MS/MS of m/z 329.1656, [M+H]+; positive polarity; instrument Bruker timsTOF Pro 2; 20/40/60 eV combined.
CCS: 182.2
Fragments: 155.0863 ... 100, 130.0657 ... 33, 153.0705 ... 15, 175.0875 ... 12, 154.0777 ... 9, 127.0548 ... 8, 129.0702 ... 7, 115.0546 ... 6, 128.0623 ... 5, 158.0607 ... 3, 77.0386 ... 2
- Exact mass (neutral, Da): 328.1576
- Mass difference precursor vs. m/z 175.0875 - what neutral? C12H10
- Formula: C22H20N2O
- how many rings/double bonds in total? 14
- Canonical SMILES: CC(NC(=O)Cc1c[nH]c2ccccc12)c1ccc2ccccc2c1
